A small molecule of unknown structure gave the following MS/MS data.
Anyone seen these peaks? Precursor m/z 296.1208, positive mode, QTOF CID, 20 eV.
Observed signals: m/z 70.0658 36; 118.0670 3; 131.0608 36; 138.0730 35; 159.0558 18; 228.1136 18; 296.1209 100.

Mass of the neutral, [M+H]+ basis: 296.1208 - 1.0073 = 295.1135 Da
Candidates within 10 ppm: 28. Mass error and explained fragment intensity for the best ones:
C14H15F2N3O2 +1.0 ppm, 100%
C7H15F2N9S -1.3 ppm, 100%
C17H14FN3O +4.9 ppm, 100%
Peak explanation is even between C14H15F2N3O2 and C7H15F2N9S. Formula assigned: C14H15F2N3O2 (+1.0 ppm, RDBE 8).
Annotated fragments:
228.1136 C13H14N3O+, loss of CH2F2O
159.0558 C9H7N2O+, loss of C5H9F2NO
138.0730 C5H10F2NO+, loss of C9H6N2O
131.0608 C8H7N2+, loss of C6H9F2NO2
70.0658 C4H8N+, loss of C10H8F2N2O2; pyrrolinium (proline/pyrrolidine immonium)
Observed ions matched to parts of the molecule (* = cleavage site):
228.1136 *C1CCN(C(=O)Cc2n[nH]c3ccccc23)C1
159.0558 *C(=O)Cc1n[nH]c2ccccc12
138.0730 *N1CCC(OC(F)F)C1
131.0608 *Cc1n[nH]c2ccccc12
What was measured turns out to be O=C(Cc1n[nH]c2ccccc12)N1CCC(OC(F)F)C1, i.e. C14H15F2N3O2.
